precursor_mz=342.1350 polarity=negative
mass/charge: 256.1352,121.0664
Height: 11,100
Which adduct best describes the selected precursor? [M-H]-
Monoisotopic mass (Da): 343.1420
What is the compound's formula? C19H21NO5
Which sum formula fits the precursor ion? C19H20NO5-
Proposed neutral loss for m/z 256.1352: C3H2O3
Top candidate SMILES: Cc1ccc(C)c(OC2CCN(C(=O)c3ccc(C(=O)O)o3)CC2)c1
Instrument: Bruker timsTOF Pro 2
Which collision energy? 40 eV
Collision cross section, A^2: 196.0
